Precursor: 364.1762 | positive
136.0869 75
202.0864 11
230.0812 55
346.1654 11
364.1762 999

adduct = [M+H]+
formula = C20H21N5O2
fragments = 136.0869 C7H10N3+
smiles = Cc1cccc(Oc2ccc(C(=O)NC3CCc4nnc(C)n4C3)nc2)c1
instrument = Orbitrap ID-X
collision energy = 20% (normalized)
